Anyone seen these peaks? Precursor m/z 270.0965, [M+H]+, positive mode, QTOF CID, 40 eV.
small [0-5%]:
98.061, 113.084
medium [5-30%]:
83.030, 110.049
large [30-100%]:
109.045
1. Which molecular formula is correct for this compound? C13H16FNO2S
2. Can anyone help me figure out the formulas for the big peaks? 113.084 C6H11NO+; 109.045 C7H6F+
3. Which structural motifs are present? amide; benzene ring; aryl fluoride
4. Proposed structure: O=C(CS(=O)Cc1ccccc1F)NCC1CC1
